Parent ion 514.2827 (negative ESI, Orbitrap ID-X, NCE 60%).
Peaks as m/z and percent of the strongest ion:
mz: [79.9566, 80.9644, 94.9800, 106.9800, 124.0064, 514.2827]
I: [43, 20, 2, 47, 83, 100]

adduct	[M-H]-
formula	C26H45NO7S
fragments	124.0064 C2H6NO3S-, 106.9800 C2H3O3S-, 80.9644 HO3S-, 79.9566 O3S-
groups	amide; alcohol; sulfonic acid; steroid-type tetracycle
smiles	CC(CCC(=O)NCCS(=O)(=O)O)C1CCC2C3C(O)CC4CC(O)CCC4(C)C3CC(O)C12C
main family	Hominidae
